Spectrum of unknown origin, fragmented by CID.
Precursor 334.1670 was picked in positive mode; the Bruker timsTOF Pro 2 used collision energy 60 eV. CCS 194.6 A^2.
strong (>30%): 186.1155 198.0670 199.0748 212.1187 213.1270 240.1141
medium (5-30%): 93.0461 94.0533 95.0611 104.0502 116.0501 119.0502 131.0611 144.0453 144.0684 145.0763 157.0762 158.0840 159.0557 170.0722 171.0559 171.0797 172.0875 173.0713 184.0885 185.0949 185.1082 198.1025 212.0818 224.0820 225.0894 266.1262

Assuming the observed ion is [M+H]+, M is 334.1670 - 1.0073 = 333.1597 Da.
Formula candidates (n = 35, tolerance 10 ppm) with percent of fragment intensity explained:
C16H20FN5O2 -1.1 ppm, 98%
C19H19N5O +2.3 ppm, 98%
C17H24N3O2P -2.7 ppm, 98%
C16H23N5OS -7.8 ppm, 97%
Fragment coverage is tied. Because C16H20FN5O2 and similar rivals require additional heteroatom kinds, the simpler C19H19N5O is chosen (+2.3 ppm; RDBE 13).
Major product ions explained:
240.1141 C14H14N3O+, loss of C5H6N2
212.1187 C13H14N3+, loss of C6H6N2O
199.0748 C11H9N3O+, loss of C8H11N2
198.0670 C11H8N3O+, loss of C8H12N2
186.1155 C12H14N2+, loss of C7H6N3O
Confirmed: Cc1nnccc1C(=O)Nc1ccc(-c2cn3c(n2)CCCC3)cc1 (C19H19N5O).
